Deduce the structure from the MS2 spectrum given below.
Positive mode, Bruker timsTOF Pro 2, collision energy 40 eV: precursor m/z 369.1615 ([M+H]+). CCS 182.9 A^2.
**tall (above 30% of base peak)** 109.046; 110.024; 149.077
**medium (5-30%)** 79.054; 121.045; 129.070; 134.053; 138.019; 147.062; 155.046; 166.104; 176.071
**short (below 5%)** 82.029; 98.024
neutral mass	368.1536
precursor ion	C21H22FN2O3+
fragments	176.071 C10H10NO2+; 166.104 C10H13FN+; 155.046 C6H7N2O3+; 149.077 C10H10F+; 138.019 C6H4NO3+; 129.070 C10H9+; 121.045 C8H6F+; 109.046 C7H6F+
formula	C21H21FN2O3
rdbe	12
groups	amide, imide, benzene ring, aryl fluoride
smiles	O=C(CN1C(=O)C2C3C=CC(C3)C2C1=O)NCC1(c2cccc(F)c2)CC1
